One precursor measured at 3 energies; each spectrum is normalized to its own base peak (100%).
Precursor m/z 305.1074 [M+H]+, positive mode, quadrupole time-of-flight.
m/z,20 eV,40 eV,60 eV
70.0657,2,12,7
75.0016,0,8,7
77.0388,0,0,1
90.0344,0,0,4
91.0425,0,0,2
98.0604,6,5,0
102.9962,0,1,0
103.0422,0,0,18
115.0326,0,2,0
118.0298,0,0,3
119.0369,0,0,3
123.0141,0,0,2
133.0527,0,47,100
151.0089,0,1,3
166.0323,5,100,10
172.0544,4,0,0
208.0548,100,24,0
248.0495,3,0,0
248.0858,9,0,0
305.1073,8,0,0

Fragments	208.0548 C9H10N3OS+; 70.0657 C4H8N+
Formula	C14H16N4O2S
Smiles	COc1ccc(-c2nsc(NC(=O)CNC3CC3)n2)cc1
